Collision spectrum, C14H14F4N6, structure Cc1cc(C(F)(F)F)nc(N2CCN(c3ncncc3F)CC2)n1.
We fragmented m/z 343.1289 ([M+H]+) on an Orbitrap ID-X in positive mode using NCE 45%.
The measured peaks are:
230.090:100 140.062:18 343.129:13 231.085:10 204.074:10 113.051:4
